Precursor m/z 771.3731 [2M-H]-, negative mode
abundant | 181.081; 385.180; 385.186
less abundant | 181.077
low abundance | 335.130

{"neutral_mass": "386.1889", "formula": "C19H26N6OS", "smiles": "CCC1CCc2nc(NC(=O)NC3CCN(c4cccnn4)CC3)sc2C1", "instrument": "Bruker timsTOF Pro 2", "collision_energy": "stepped 20/40/60 eV", "ccs": "282.6"}
